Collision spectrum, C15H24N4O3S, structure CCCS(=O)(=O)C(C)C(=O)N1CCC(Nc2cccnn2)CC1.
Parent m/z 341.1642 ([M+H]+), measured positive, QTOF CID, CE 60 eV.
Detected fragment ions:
- MAJOR (> 30 %): 82.0652 [C5H8N+], 96.0560 [C4H6N3+], 107.0606 [C6H7N2+], 120.0562 [C6H6N3+], 134.0717 [C7H8N3+], 160.0870 [C9H10N3+]
- MODERATE (5–30 %): 68.0495 [C4H6N+], 80.0497 [C5H6N+], 84.0808 [C5H10N+], 122.0712 [C6H8N3+], 146.0651 [C6H12NOS+], 148.0869 [C8H10N3+]
Ion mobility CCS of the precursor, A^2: 174.6
